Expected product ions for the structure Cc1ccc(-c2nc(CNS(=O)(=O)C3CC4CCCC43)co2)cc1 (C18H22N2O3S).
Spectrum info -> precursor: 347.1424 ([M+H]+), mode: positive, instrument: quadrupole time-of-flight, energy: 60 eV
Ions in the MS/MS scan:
67.055 (63), 77.039 (31), 91.055 (336), 93.070 (44), 95.086 (85), 115.055 (707), 117.070 (999), 143.073 (28), 144.081 (105)
